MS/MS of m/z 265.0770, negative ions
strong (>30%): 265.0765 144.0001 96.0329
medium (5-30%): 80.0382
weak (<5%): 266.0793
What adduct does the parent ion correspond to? [M-H]-. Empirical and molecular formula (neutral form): C11H14N4O2S. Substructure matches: sulfonamide; pyridine; imidazole. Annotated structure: O=S(=O)(c1cnc(C)[nH]1)N(C)c1cccc(C)n1. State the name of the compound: N,2-dimethyl-N-(6-methylpyridin-2-yl)-1H-imidazole-5-sulfonamide. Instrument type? Bruker timsTOF Pro 2. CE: 20 eV. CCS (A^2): 159.0.
